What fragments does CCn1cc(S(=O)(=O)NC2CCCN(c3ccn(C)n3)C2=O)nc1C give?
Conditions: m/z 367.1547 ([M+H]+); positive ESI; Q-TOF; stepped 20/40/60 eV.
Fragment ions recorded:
strong (>30%): 165.1144 [C8H13N4+] 193.1096 [C9H13N4O+] 367.1561 [C15H23N6O3S+]
medium (5-30%): 111.0927 [C6H11N2+] 150.1035 [C8H12N3+] 157.0440 [C6H9N2OS+] 175.0542 194.1172
